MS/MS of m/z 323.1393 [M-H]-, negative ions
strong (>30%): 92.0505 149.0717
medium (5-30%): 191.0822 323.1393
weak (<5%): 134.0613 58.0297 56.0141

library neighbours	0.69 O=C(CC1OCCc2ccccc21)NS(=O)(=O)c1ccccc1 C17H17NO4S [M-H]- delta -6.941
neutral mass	324.1474
formula	C19H20N2O3
fragments	191.0822 C10H11N2O2-, 149.0717 C8H9N2O-, 92.0505 C6H6N-
smiles	CNC(=O)c1cccc(NC(=O)CC2OCCc3ccccc32)c1
instrument	Orbitrap ID-X, MSn scans merged into one pseudo-MS2
collision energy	NCE 20/30/40/60 merged
